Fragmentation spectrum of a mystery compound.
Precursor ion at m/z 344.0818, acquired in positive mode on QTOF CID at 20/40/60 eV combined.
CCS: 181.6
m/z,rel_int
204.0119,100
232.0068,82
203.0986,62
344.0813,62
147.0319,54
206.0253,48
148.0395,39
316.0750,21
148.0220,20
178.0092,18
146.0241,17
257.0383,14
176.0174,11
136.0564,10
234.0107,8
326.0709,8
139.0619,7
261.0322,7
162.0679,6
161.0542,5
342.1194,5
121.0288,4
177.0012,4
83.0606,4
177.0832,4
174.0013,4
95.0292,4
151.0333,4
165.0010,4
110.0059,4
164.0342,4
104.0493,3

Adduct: [M+H]+
Mass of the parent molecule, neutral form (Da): 343.0739
Which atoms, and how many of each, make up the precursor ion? C15H14N5O3S+
Neutral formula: C15H13N5O3S
Identify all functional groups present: amide, benzene ring, thiazole
Candidate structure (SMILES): Cc1c(NC(=O)c2cnc(-c3ccc4c(c3)OCO4)s2)nnn1C
